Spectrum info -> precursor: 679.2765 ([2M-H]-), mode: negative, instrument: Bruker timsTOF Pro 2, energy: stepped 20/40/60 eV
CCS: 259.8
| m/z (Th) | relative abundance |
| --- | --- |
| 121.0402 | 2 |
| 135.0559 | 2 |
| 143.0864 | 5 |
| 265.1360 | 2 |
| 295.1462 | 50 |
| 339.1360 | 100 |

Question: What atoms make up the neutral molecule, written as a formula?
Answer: C19H20N2O4
Question: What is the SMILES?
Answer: COc1ccc2c(c1)CCCC2CNC(=O)c1cccc(C(=O)O)n1
